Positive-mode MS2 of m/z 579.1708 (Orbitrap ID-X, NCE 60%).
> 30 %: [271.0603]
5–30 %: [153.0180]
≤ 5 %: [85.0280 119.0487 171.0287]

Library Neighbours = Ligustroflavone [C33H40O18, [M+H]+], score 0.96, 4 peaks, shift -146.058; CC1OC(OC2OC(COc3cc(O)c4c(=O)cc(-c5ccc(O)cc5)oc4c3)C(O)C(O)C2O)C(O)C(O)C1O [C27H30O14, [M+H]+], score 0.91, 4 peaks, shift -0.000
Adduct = [M+H]+
Formula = C27H30O14
Class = Flavonoids / Flavonoid glycosides
Smiles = CC1OC(OC2C(Oc3cc(O)c4c(=O)cc(-c5ccc(O)cc5)oc4c3)OC(CO)C(O)C2O)C(O)C(O)C1O
Name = Rhoifolin
Reported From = Vicia faba, Citrus maxima, Trachelospermum jasminoides, Lonicera japonica and others
